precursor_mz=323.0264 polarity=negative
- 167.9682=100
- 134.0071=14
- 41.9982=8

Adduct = [M-H]-
Candidate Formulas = C14H13ClN2O3S (+0.4 ppm), C8H17FO8S2 (-3.7 ppm), C18H10FO3P (-4.6 ppm); 57 CHNOPSFCl formulas within 5 ppm
Formula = C14H13ClN2O3S
Precursor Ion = C14H12ClN2O3S-
Diagnostic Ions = 41.9982 = cyanate
Groups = carboxylic acid, amide, pyridine, piperidine, thiophene, aryl chloride
Smiles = O=C(O)C1CCCCN1C(=O)c1sc2ncccc2c1Cl
Instrument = Orbitrap ID-X
Collision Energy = NCE 60
